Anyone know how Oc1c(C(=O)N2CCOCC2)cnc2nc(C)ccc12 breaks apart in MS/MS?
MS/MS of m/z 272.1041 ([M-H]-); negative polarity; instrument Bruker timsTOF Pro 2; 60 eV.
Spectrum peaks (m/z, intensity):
# 30-100%
115.030 [C7H3N2-]	130.054 [C8H6N2-]	159.057 [C9H7N2O-]
# 5-30%
158.047 [C9H6N2O-]	184.052 [C10H6N3O-]
# 0-5%
129.044	157.042 [C9H5N2O-]
Ion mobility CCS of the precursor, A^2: 163.8
